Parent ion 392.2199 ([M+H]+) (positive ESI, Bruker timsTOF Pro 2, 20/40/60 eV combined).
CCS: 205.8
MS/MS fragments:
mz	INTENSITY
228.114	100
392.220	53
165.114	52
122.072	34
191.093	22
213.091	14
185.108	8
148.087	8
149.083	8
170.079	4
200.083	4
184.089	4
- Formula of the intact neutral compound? C21H25N7O
- Suggested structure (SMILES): CCc1c(NC(=O)N2CCN(c3cnccn3)CC2)cnn1-c1cccc(C)c1
- Can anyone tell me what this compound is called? N-[5-ethyl-1-(3-methylphenyl)-1H-pyrazol-4-yl]-4-(pyrazin-2-yl)piperazine-1-carboxamide
